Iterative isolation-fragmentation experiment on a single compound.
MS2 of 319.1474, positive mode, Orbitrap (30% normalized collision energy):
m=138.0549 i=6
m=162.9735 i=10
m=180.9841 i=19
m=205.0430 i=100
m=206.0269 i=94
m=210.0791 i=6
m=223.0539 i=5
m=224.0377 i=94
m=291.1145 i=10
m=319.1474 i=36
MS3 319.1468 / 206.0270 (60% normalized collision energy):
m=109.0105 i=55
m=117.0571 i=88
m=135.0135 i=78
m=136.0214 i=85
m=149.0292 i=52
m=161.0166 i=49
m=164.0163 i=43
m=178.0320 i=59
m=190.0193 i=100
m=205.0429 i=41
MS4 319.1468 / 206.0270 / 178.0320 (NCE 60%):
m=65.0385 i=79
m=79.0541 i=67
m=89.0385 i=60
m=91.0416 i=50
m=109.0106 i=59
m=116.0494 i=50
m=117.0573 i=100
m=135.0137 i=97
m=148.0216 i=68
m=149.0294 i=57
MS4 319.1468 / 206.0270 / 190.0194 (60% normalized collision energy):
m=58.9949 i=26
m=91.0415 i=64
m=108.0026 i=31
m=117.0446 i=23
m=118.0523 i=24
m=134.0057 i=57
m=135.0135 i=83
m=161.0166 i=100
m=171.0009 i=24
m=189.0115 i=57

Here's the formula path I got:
C17H23N2O2S+, minus C7H15N gives C10H8NO2S+, minus CO gives C9H8NOS+
adduct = [M+H]+
formula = C17H22N2O2S
smiles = Cc1sc2ccn(C)c(=O)c2c1C(=O)NC1CCCCCC1
name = N-CYCLOHEPTYL-2,5-DIMETHYL-4-OXO-4H,5H-THIENO[3,2-C]PYRIDINE-3-CARBOXAMIDE
